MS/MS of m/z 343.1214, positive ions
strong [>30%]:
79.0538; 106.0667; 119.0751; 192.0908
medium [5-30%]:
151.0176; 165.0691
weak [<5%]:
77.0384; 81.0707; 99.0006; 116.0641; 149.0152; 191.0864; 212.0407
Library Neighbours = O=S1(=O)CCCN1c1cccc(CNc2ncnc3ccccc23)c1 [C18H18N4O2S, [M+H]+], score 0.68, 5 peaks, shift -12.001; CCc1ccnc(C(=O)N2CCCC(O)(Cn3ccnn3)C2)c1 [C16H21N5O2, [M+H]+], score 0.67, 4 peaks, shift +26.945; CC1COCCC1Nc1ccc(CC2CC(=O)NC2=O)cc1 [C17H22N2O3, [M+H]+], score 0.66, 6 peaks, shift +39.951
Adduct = [M+H-CH3OH]+
Neutral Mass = 374.1397
Candidate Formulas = C16H24FN2O5P (-0.9 ppm), C20H23ClN2O3 (+1.7 ppm), C19H28Cl2O3 (-3.2 ppm); 106 CHNOPSFCl formulas within 10 ppm
Formula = C20H23ClN2O3
Fragments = 119.0751 C8H9N+, 116.0641 C9H8+, 106.0667 C7H8N+, 79.0538 C6H7+, 77.0384 C6H5+
Smiles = CCC(=O)NC(C(=O)NCC(OC)c1ccc(Cl)cc1)c1ccccc1
Instrument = Bruker timsTOF Pro 2
Collision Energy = 60 eV
Ccs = 189.4
